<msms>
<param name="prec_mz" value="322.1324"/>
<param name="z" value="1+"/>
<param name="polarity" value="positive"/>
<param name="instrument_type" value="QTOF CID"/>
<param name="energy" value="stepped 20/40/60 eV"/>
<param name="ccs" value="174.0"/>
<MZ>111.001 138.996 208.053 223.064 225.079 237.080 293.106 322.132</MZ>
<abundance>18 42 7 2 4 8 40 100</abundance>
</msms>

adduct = [M+H]+
formula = C16H20ClN3O2
smiles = CC1(C(=O)N2CCN(C(=O)c3cccc(Cl)c3)CC2)CNC1
